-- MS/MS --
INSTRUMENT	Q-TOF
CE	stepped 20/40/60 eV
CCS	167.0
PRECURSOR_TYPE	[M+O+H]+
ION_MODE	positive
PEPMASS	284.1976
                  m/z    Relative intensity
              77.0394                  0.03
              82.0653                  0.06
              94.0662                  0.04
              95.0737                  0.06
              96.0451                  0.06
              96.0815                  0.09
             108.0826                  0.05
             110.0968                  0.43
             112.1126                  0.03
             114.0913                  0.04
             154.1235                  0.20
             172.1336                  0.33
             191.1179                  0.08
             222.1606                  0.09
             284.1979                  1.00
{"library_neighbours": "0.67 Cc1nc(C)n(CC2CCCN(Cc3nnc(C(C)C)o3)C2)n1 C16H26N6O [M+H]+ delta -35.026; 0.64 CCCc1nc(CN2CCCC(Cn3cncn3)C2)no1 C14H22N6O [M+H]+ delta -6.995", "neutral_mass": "267.1947", "formula": "C14H25N3O2", "precursor_ion": "C14H26N3O3+", "fragments": "222.1606 C12H20N3O+, 191.1179 C11H15N2O+, 154.1235 C9H16NO+, 110.0968 C7H12N+, 96.0815 C6H10N+, 96.0451 C5H6NO+, 95.0737 C6H9N+, 82.0653 C5H8N+", "groups": "alcohol; secondary amine; tertiary amine; piperidine", "name": "1-[4-({[(3-methyl-1,2-oxazol-5-yl)methyl]amino}methyl)piperidin-1-yl]propan-2-ol", "smiles": "Cc1cc(CNCC2CCN(CC(C)O)CC2)on1"}
